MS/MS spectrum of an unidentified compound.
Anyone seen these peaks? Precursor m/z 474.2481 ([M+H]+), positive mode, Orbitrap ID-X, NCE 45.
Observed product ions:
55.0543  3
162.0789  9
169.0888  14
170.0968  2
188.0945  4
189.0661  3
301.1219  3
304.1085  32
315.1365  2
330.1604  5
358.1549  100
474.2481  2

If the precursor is [M+H]+, then M = 474.2481 - 1.0073 = 473.2408 Da.
5 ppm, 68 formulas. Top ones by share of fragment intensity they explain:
C20H36FN7OS2 +0.3 ppm, 94%
C25H30F3N5O +1.2 ppm, 94%
C22H32ClN9O -2.1 ppm, 96%
C24H35ClF3N3O -2.6 ppm, 94%
C27H31N5O3 -3.9 ppm, 100%
Fragment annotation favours C27H31N5O3, with a -3.9 ppm error and RDBE of 15.
Consistent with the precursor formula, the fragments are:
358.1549 C22H20N3O2+, loss of C5H12N2O
330.1604 C21H20N3O+, loss of C6H12N2O2
304.1085 C18H14N3O2+, loss of C9H18N2O
169.0888 C12H11N+, loss of C15H21N4O3
162.0789 C9H10N2O+, loss of C18H22N3O2
Observed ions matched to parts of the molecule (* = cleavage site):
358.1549 *C(=O)c1cc(OC)c2c(c1)nc(-c1cc3ccccc3n1CC1CC1)n2C
330.1604 *c1cc(OC)c2c(c1)nc(-c1cc3ccccc3n1CC1CC1)n2C
304.1085 *C(=O)c1cc(OC)c2c(c1)nc(-c1cc3ccccc3n1*)n2C
169.0888 *c1cc2ccccc2n1CC1CC1
It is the C27H31N5O3 compound drawn as c12cc(C(=O)N3CCC(O)C(N)C3)cc(OC)c1n(C)c(-c1cc3ccccc3n1CC1CC1)n2.
